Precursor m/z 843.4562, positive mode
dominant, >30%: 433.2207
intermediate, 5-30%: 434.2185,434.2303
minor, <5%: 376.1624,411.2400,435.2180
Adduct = [2M+Na]+
Formula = C23H30N4O3
Precursor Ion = C46H60N8NaO6+
Fragments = 433.2207 C23H30N4NaO3+
Groups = amide; methoxy; benzene ring
Smiles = COCc1nc2n(n1)CC(NC(=O)C1CC13CCOc1ccc(C(C)C)cc13)CC2
Instrument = Bruker timsTOF Pro 2
Collision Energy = 20 eV
Ccs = 282.8
